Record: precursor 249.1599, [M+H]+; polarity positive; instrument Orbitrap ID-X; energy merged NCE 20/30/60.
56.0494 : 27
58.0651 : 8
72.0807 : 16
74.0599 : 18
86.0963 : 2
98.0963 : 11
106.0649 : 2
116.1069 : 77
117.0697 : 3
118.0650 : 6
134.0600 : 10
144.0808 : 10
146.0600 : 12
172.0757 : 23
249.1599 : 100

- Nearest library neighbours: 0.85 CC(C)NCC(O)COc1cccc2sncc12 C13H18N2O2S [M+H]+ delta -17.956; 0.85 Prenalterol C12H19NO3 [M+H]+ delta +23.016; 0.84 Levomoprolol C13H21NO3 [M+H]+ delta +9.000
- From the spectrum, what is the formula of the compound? C14H20N2O2
- What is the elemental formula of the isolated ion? C14H21N2O2+
- What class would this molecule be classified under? Organoheterocyclic compounds > Indoles and derivatives > Indoles
- Elucidated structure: CC(C)NCC(O)COc1cccc2[nH]ccc12
- Name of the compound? pindolol
